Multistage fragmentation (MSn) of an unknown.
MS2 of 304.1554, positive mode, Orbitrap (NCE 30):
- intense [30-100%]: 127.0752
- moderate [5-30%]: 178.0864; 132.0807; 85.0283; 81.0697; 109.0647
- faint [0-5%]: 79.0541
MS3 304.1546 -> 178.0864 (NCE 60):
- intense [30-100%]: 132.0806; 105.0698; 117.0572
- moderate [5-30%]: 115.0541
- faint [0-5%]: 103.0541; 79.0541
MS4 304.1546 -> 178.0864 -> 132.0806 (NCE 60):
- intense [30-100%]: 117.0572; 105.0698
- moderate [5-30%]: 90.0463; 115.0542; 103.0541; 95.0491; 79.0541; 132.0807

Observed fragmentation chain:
C17H22NO4+ -(C7H10O2)-> C10H12NO2+ -(CH2O2)-> C9H10N+
adduct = [M+H]+
formula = C17H21NO4
smiles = O=C(O)C1c2ccccc2CCN1C(=O)CCC1CCCO1
